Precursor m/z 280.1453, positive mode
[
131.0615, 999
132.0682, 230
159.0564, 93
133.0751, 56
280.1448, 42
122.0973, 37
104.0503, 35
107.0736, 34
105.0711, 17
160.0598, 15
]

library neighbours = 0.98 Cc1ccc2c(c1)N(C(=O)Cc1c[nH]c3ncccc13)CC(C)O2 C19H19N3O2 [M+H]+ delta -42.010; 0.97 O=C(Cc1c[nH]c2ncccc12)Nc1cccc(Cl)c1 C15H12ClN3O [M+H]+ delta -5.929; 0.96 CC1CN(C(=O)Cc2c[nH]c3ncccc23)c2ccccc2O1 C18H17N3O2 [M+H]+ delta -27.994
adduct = [M+H]+
formula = C17H17N3O
smiles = c1(CC(=O)Nc2cc(C)ccc2C)c[nH]c2ncccc12
instrument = Bruker timsTOF Pro 2
collision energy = 40 eV
ccs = 174.2
